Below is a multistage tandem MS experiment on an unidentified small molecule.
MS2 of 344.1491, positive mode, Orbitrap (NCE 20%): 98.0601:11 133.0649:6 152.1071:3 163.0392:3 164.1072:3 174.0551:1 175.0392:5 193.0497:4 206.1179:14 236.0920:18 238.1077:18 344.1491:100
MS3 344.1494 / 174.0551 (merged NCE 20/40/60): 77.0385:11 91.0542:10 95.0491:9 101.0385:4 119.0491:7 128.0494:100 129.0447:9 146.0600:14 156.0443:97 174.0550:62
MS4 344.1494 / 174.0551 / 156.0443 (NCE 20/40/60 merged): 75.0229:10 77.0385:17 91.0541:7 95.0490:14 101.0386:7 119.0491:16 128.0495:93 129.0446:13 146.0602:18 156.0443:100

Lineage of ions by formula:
C19H22NO5+, minus C9H14O3 gives C10H8NO2+, minus H2O gives C10H6NO+
- Precursor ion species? [M+H]+
- What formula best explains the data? C19H21NO5
- In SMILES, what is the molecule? O=C(O)c1ccc(OCC(O)CN2CCOc3ccccc3C2)cc1
